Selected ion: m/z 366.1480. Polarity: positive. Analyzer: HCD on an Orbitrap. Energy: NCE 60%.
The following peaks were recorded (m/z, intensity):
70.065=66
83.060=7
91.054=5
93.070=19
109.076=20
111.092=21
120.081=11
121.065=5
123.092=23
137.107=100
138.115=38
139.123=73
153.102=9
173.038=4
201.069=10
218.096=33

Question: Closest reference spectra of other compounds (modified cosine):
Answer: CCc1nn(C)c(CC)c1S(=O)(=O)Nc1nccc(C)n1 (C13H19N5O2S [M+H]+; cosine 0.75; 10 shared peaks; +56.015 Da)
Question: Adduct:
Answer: [M+H]+
Question: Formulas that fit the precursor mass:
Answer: C17H23N3O4S (-0.6 ppm), C12H23F4N3O3S (+3.0 ppm), C10H20F5N7S (-3.8 ppm); 44 CHNOPSFCl formulas within 5 ppm
Question: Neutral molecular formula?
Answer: C17H23N3O4S
Question: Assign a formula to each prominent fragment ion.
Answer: 218.096 C8H16N3O2S+; 139.123 C8H15N2+; 138.115 C8H14N2+; 137.107 C8H13N2+; 123.092 C7H11N2+
Question: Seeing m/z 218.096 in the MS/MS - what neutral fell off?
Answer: C9H8O2
Question: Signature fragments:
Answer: 91.054 = benzyl/tropylium
Question: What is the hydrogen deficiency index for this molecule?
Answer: 8
Question: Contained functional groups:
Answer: carboxylic acid, sulfonamide, benzene ring, pyrazole
Question: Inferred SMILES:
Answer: CCc1nn(C)c(CC)c1S(=O)(=O)NC(C(=O)O)c1cccc(C)c1
